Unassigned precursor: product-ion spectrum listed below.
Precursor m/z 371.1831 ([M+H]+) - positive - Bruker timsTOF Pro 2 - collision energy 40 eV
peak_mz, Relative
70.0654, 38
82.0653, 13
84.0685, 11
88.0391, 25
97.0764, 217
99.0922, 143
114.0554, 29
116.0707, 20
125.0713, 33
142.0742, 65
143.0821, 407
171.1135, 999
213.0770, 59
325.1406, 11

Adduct [M+H]+ -> M = 371.1831 - 1.0073 = 370.1758 Da
Accurate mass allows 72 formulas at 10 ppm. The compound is C18H22N6O3 (+1.3 ppm, 11 rings plus double bonds).
MS2 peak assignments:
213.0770 C11H9N4O+, loss of C7H14N2O2
171.1135 C8H15N2O2+, loss of C10H8N4O
143.0821 C6H11N2O2+, loss of C12H12N4O
99.0922 C5H11N2+, loss of C13H12N4O3
97.0764 C5H9N2+, loss of C13H14N4O3
These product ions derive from CCOC(=O)N1CCN(Cc2nnc3n(C)c(=O)c4ccccc4n23)CC1, molecular formula C18H22N6O3.
